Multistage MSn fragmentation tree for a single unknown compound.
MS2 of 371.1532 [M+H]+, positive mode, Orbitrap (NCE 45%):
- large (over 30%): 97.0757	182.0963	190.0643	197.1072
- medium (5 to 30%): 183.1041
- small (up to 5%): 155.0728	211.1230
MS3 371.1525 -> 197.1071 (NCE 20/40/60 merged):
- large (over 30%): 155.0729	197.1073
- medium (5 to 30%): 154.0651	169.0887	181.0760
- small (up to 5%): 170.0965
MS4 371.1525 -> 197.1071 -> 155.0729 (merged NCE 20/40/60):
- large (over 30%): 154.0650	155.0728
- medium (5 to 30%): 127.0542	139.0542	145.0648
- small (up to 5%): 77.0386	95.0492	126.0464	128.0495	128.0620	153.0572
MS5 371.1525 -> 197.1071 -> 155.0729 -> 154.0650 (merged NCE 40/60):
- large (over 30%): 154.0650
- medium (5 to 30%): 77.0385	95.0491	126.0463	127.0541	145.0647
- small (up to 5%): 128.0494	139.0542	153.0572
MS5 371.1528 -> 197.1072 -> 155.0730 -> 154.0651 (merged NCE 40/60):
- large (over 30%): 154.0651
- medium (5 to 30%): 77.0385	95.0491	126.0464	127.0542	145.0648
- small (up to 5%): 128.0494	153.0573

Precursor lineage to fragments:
C19H23N4O2S+ -(C6H10N2O2S)-> C13H13N2+ -(C2H4N)-> C11H9N+ -(H)-> C11H8N+
C19H23N4O2S+ -(C6H10N2O2S)-> C13H13N2+ -(C2H4N)-> C11H9N+ -(H)-> C11H8N+
FORMULA: C19H22N4O2S
SMILES: Cc1cnn(C)c1S(=O)(=O)N(C)C(C)c1cccc(-c2ccncc2)c1
